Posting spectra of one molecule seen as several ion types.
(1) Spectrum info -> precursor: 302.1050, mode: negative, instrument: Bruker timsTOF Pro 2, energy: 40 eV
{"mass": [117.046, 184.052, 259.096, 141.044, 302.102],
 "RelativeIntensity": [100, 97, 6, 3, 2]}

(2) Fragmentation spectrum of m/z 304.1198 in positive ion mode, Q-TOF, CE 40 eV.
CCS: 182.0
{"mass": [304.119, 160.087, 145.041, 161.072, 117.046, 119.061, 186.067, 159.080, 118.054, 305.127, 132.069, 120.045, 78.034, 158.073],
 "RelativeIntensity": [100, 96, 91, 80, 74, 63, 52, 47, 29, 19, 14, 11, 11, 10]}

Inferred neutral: 303.1123 from 302.1050 as [M-H]-, 303.1125 from 304.1198 as [M+H]+
Formula: C17H13N5O
Fragments: from the [M-H]- precursor, 184.052 C10H6N3O-; 141.044 C9H5N2-; 117.046 C7H5N2-
Smiles: O=C(Nc1ccc(-c2ncc[nH]2)cc1)c1ccc2nccn2c1
